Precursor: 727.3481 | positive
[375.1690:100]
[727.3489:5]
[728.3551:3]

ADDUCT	[2M+Na]+
FORMULA	C21H24N2O3
FRAGMENTS	375.1690 C21H24N2NaO3+
RDBE	11
INSTRUMENT	Bruker timsTOF Pro 2
COLLISION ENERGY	20 eV
CCS	282.3
